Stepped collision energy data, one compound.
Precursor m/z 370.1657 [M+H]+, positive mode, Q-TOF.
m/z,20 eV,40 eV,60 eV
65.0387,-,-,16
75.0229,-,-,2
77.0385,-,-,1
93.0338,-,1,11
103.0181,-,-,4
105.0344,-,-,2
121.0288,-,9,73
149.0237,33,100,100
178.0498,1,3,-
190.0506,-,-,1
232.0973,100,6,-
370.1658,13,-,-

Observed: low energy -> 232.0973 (C13H14NO3+) base peak; high energy -> 149.0237 (C8H5O3+) base peak.
Based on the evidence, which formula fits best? C21H23NO5. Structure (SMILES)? CCOc1ccccc1OC1CCN(C(=O)c2ccc(C(=O)O)cc2)CC1.
